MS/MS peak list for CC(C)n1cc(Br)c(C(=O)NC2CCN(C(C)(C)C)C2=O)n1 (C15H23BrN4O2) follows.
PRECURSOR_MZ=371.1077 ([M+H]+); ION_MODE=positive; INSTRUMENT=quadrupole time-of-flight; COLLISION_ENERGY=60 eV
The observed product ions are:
66.011 2
84.045 7
116.934 3
171.951 9
172.935 100
213.999 2
214.982 7
Collision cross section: 185.3
